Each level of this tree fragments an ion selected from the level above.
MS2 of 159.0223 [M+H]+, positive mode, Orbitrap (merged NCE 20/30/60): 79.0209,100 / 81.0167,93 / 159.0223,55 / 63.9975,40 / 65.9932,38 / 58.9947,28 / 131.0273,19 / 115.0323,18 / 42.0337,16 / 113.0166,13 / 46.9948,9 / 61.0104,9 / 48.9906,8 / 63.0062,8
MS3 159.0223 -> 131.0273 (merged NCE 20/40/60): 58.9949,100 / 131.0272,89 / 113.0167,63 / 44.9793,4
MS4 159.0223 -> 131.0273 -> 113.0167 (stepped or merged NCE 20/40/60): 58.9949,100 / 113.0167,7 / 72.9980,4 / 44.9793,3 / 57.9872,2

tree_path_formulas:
C5H7N2O2S+ -(CO)-> C4H7N2OS+ -(H2O)-> C4H5N2S+
{"formula": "C5H6N2O2S", "smiles": "Cc1nnc(CC(=O)O)s1"}
